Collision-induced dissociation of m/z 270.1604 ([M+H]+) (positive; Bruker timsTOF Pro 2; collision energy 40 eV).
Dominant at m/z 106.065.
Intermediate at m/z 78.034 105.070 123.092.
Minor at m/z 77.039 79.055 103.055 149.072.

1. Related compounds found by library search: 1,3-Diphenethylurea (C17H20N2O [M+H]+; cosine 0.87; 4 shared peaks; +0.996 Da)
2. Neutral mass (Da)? 269.1528
3. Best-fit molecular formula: C16H19N3O
4. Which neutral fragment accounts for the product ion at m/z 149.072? C8H11N
5. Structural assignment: c1ccnc(C(C)NC(=O)NC(C)c2ccccc2)c1
